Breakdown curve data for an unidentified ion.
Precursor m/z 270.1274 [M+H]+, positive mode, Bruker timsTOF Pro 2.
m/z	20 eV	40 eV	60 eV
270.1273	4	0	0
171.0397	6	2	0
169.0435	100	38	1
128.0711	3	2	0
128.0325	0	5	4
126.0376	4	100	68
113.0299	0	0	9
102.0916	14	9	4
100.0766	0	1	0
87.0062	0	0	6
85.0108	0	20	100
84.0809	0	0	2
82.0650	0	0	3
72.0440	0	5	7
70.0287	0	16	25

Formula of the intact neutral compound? C12H19N3O2S. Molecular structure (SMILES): C1OCCN(C(=O)NCCc2csc(C)n2)C1C.
